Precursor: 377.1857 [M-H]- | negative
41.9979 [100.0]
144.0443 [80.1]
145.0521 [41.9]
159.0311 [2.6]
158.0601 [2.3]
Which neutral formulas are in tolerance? C18H26F4N2O2 (-0.2 ppm), C16H31N2O6P (+2.7 ppm), C23H26N2O3 (-3.6 ppm), C15H27FN4O6 (+4.0 ppm); 30 CHNOPSFCl formulas within 5 ppm. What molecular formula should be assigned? C23H26N2O3. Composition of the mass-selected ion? C23H25N2O3-. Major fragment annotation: 145.0521 C9H7NO-, 144.0443 C9H6NO-, 41.9979 CNO-. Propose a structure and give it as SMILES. c1(OC)ccc2[nH]cc(CCNC(=O)C3(c4ccccc4)CCOCC3)c2c1. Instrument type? Orbitrap ID-X. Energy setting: NCE 60.
